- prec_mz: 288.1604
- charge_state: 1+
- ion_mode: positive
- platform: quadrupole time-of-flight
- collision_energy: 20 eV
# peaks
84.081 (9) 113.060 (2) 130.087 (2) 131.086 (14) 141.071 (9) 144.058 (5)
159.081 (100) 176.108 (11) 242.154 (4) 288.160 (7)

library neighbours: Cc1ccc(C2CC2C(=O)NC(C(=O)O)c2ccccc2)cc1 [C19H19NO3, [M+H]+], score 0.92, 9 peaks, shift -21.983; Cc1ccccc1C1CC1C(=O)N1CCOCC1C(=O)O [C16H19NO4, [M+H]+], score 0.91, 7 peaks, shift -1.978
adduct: [M+H]+
formula: C17H21NO3
rdbe: 8
smiles: Cc1ccccc1C1CC1C(=O)NC(C)(C(=O)O)C1CC1
name: 2-cyclopropyl-2-{[2-(2-methylphenyl)cyclopropyl]formamido}propanoic acid
